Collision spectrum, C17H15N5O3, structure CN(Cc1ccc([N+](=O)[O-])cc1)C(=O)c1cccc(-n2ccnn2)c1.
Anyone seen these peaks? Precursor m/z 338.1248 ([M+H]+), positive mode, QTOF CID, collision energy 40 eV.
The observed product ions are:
MODERATE [5–30 %]: 106.0418 / 117.0575 [C8H7N+] / 136.0398 [C7H6NO2+] / 145.0636 / 197.0842 [C11H9N4+]
INTENSE [> 30 %]: 78.0467 [C6H6+] / 116.0499 [C8H6N+] / 144.0450 [C9H6NO+]
